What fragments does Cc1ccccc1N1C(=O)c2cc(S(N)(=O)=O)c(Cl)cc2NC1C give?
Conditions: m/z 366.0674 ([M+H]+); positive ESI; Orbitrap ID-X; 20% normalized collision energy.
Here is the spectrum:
154.0522 (91)
258.9935 (999) C9H8ClN2O3S+
277.0043 (188)
366.0670 (124) C16H17ClN3O3S+
